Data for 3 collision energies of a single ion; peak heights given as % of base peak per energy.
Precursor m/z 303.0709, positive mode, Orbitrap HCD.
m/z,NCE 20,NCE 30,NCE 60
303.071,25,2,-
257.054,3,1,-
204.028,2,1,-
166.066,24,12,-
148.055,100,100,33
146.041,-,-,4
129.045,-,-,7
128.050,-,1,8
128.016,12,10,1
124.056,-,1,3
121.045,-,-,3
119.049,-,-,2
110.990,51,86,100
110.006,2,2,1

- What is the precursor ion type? [M+H]+
- MolecularFormula: C14H11FN4OS
- Which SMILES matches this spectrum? O=C(NCc1cn(-c2ccc(F)cc2)nn1)c1cccs1
